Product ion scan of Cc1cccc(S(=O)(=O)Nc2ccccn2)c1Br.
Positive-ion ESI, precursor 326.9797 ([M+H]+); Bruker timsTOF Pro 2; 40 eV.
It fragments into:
183.092 144
182.084 206
168.965 999 C7H6Br+
94.053 870 C5H6N2+
90.047 177 C7H6+
89.040 91 C7H5+
67.043 49
